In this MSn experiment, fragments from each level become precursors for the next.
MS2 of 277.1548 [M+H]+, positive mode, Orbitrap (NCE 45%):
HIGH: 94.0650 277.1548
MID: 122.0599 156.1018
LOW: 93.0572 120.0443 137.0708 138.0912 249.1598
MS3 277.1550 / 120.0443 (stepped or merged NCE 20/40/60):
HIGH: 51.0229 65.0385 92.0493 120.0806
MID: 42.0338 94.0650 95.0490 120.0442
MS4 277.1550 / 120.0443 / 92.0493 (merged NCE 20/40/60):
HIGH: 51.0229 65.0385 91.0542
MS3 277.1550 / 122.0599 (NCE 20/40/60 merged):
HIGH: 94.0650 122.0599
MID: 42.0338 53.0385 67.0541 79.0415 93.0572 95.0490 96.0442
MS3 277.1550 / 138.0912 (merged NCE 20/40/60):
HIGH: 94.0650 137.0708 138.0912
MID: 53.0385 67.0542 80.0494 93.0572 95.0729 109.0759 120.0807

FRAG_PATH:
C15H21N2O3+, minus C8H15NO2 gives C7H6NO+, minus CO gives C6H6N+
C15H21N2O3+, minus C8H13NO2 gives C7H8NO+
C15H21N2O3+, minus C7H9NO2 gives C8H12NO+
Molecular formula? C15H20N2O3. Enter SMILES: Cc1cc(C(=O)N2CCC(CCC(=O)O)CC2)ccn1.
